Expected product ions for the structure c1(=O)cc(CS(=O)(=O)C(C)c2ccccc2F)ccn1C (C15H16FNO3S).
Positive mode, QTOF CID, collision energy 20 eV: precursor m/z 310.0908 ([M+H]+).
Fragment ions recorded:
310.0911 25 C15H17FNO3S+
246.1293 18
188.0382 11 C7H10NO3S+
123.0682 100 C7H9NO+
CCS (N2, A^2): 170.1
